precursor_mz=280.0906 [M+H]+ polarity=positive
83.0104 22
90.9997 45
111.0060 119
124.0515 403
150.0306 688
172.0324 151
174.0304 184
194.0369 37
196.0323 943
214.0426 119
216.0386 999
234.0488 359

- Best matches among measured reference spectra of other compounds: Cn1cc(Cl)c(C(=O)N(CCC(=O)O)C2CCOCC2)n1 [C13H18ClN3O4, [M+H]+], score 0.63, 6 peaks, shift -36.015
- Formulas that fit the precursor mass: C10H12F3N3O3 (+0.9 ppm), C8H17N5O2S2 (+3.4 ppm), C10H15ClF5N (+7.2 ppm); 30 CHNOPSFCl formulas within 10 ppm
- Empirical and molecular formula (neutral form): C10H12F3N3O3
- Can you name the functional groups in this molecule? ester; amide; pyrazole; trifluoromethyl
- Enter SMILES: CCOC(=O)c1cn(C)nc1NC(=O)CC(F)(F)F
- Instrument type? Bruker timsTOF Pro 2
- Collision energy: 40 eV
- CCS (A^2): 157.0
